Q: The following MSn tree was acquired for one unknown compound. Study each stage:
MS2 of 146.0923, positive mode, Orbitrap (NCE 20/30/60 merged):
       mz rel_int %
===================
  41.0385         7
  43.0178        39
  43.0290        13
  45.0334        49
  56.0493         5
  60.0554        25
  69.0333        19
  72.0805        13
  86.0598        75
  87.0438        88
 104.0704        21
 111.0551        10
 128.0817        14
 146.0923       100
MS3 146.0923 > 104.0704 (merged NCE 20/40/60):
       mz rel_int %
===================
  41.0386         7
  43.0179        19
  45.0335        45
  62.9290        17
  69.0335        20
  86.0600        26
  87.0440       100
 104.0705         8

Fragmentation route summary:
C5H12N3O2+ -(CH2N2)-> C4H10NO2+
ADDUCT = [M+H]+
FORMULA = C5H11N3O2
SMILES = NC(N)=NCCCC(=O)O
NAME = 4-Guanidinobutyric acid
REPORTED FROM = Arctium lappa
